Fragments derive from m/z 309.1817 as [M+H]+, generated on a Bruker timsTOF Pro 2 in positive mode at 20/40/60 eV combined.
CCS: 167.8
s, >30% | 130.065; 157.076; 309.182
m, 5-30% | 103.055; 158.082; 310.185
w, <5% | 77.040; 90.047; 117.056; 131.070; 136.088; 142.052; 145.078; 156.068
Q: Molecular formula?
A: C17H20N6
Q: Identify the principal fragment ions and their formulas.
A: 157.076 C10H9N2+; 130.065 C9H8N+; 103.055 C8H7+
Q: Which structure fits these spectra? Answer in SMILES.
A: Cc1nnc2n1CC(NCc1ccc(-n3ccnc3)cc1)CC2
